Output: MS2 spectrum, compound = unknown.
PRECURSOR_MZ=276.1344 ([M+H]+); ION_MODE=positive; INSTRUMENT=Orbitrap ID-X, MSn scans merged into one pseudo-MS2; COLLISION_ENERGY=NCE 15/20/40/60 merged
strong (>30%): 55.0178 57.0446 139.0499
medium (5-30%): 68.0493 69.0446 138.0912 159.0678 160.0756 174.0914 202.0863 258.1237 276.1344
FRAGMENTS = 139.0499 C6H7N2O2+, 57.0446 C2H5N2+, 55.0178 C3H3O+
FORMULA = C14H17N3O3
SMILES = CCc1ccc(O)c(NC(=O)CCc2nc(C)no2)c1
